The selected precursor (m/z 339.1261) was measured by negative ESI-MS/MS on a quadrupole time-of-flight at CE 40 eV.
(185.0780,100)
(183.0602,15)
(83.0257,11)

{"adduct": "[M-H]-", "formula": "C18H17FN4O2", "fragments": "185.0780 C13H10F-, 183.0602 C13H8F-, 83.0257 C3H3N2O-", "smiles": "Cc1nc(CNC(=O)NC(c2ccccc2)c2cccc(F)c2)no1"}
